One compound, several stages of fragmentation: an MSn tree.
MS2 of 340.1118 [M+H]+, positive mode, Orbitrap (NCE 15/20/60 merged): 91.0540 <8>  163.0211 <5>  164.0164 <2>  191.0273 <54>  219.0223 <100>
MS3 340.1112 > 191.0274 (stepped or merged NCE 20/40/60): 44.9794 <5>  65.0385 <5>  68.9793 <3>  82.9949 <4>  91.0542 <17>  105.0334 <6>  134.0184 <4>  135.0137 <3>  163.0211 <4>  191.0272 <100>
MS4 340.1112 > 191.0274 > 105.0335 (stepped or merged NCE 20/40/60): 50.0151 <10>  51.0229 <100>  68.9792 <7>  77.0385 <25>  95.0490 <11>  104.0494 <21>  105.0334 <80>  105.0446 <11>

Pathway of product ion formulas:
C18H18N3O2S+ -(C9H11NO)-> C9H7N2OS+
Q: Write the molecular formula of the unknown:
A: C18H17N3O2S
Q: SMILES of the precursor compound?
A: Cc1cc(C)cc(NC(=O)CSc2ccc(-c3ccco3)nn2)c1
